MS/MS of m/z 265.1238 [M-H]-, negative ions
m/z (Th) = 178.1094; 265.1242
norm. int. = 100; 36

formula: C11H18N6S
smiles: Cn1c(CNc2nc(CC)ns2)nnc1C(C)C
instrument: Bruker timsTOF Pro 2
collision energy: stepped 20/40/60 eV
ccs: 167.8
